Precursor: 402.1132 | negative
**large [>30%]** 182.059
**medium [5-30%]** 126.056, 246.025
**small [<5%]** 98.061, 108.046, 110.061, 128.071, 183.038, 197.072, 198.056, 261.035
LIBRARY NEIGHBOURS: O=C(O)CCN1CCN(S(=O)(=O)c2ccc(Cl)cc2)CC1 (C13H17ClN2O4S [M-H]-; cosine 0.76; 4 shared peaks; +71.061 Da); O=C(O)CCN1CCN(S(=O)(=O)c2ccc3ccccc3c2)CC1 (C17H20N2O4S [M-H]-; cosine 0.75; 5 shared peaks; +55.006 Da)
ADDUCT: [M-H]-
FORMULA: C19H21N3O5S
PRECURSOR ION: C19H20N3O5S-
GROUPS: amide; lactam; sulfonamide; benzene ring
SMILES: c1cc(S(=O)(=O)NCC2(C(N)=O)CCOCC2)c2cccc3c2c1N(C)C3=O
INSTRUMENT: Bruker timsTOF Pro 2
COLLISION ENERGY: 60 eV
CCS: 193.2
